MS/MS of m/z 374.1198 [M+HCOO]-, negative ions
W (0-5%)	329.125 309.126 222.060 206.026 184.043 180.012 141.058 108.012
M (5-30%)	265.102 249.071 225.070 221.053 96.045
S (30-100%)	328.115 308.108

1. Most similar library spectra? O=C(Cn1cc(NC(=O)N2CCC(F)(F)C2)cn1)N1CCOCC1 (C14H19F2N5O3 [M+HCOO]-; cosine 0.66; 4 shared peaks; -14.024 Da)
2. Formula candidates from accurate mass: C14H20FN3O3S (+2.0 ppm), C9H24ClN7S2 (-2.2 ppm), C16H21ClFNO3 (+6.7 ppm), C14H23ClF3NS (+7.3 ppm); 52 CHNOPSFCl formulas within 10 ppm
3. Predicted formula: C14H20FN3O3S
4. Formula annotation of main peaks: 328.115 C14H19FN3O3S-, 308.108 C14H18N3O3S-, 265.102 C13H17N2O2S-, 225.070 C10H13N2O2S-, 96.045 C5H6NO-
5. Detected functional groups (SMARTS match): amide; tertiary amine; sulfonamide; benzene ring; pyrrolidine
6. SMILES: CN(C)S(=O)(=O)c1cccc(CN2CC(F)CC2C(N)=O)c1
7. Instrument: Bruker timsTOF Pro 2
8. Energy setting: 20/40/60 eV combined
9. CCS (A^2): 179.4
